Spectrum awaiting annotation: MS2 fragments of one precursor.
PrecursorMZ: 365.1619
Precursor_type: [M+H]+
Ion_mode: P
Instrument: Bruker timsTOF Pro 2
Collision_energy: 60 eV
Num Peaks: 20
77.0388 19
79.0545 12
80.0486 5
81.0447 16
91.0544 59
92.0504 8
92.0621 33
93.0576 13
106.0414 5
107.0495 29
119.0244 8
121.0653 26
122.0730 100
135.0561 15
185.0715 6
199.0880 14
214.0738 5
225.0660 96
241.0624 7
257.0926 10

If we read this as [M+H]+, the neutral should be 365.1619 - 1.0073 = 364.1546 Da.
Accurate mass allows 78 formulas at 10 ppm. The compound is C20H20N4O3 (+3.0 ppm, 13 rings plus double bonds).
The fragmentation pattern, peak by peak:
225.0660 C13H9N2O2+, loss of C7H12N2O
122.0730 C6H8N3+, loss of C14H13NO3
107.0495 C7H7O+, loss of C13H14N4O2
92.0621 C7H8+, loss of C13H13N4O3
91.0544 C7H7+, loss of C13H14N4O3
The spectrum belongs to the C20H20N4O3 compound COc1cc(C)ccc1Oc1ccc(NC(=O)NCc2cccnc2)cn1.
